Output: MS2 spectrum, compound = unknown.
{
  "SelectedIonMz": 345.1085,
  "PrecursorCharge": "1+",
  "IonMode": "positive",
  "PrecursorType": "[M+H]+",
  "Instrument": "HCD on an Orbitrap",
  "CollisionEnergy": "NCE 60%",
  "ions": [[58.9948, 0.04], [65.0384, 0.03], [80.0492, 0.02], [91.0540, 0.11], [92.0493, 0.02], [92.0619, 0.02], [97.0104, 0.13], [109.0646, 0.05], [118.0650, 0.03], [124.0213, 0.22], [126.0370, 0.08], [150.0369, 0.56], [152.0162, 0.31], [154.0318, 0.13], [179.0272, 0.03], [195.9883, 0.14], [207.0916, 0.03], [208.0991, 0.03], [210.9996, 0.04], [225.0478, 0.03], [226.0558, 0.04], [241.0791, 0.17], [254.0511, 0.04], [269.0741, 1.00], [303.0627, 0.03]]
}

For [M+H]+ the neutral molecule weighs 345.1085 - 1.0073 = 344.1012.
Formula: C18H20N2OS2, -1.4 ppm, RDBE 10 (one of 45 candidates at 5 ppm).
Top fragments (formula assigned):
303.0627 C15H15N2OS2+, loss of propene (C3H6)
269.0741 C15H13N2OS+, loss of C3H8S
254.0511 C14H10N2OS+, loss of C4H11S
241.0791 C14H13N2S+, loss of C4H8OS
226.0558 C13H10N2S+, loss of C5H11OS
210.9996 C8H7N2OS2+, loss of C10H14
195.9883 C8H6NOS2+, loss of C10H15N
91.0540 C7H7+, loss of C11H14N2OS2
58.9948 C2H3S+, loss of C16H18N2OS
Suggested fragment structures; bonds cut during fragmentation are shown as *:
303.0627 *Sc1nc2sc(C)c(C)c2c(=O)n1-c1cccc(C)c1
269.0741 *c1nc2sc(C)c(C)c2c(=O)n1-c1cccc(C)c1
210.9996 *Sc1nc2sc(C)c(C)c2c(=O)n1*
91.0540 *c1cccc(C)c1
The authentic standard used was 5,6-dimethyl-3-(3-methylphenyl)-2-(propylsulfanyl)thieno[2,3-d]pyrimidin-4(3H)-one, C18H20N2OS2, SMILES CCCSc1nc2sc(C)c(C)c2c(=O)n1-c1cccc(C)c1.
